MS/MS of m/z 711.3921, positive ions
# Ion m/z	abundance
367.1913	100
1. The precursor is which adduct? [2M+Na]+
2. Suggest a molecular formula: C19H25FN4O
3. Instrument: Bruker timsTOF Pro 2
4. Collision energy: stepped 20/40/60 eV
5. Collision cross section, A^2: 275.2
